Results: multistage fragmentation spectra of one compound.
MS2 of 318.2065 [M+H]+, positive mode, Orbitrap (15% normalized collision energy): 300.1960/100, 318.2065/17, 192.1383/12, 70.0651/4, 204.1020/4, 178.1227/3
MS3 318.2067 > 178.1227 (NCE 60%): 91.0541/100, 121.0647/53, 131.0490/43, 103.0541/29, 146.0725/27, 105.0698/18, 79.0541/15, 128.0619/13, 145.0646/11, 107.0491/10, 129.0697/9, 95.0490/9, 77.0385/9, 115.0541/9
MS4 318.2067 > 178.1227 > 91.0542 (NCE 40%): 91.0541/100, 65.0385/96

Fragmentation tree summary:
C19H28NO3+ -(C8H12O2)-> C11H16NO+ -(C4H9NO)-> C7H7+
1. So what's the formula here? C19H27NO3
2. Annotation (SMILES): COc1ccccc1C1CCCN1C(=O)CC1(O)CCCCC1
3. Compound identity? 2-(1-hydroxycyclohexyl)-1-[2-(2-methoxyphenyl)pyrrolidin-1-yl]ethan-1-one
